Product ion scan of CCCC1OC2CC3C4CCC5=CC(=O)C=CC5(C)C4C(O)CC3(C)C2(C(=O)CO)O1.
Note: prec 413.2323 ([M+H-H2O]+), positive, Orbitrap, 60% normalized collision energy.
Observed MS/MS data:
```text
81.0692: 0.198
91.0536: 0.304
93.0692: 0.130
105.0694: 0.208
119.0850: 0.220
121.0642: 0.507
145.0640: 0.149
147.0798: 1.000
158.0722: 0.229
159.0796: 0.177
171.0797: 0.433
173.0955: 0.398
210.1033: 0.130
211.1110: 0.274
```
